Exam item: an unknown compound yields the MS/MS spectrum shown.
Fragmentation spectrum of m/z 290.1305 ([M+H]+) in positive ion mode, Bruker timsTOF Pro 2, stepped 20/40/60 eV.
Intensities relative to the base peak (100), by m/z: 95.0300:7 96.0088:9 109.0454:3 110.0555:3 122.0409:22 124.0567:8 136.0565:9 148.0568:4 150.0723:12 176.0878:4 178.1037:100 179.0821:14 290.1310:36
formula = C15H16FN3O2
groups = amide; aniline nitrogen; benzene ring; piperidine; aryl fluoride
smiles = O=C(NC1CCCN(c2ccccc2F)C1)c1ccon1
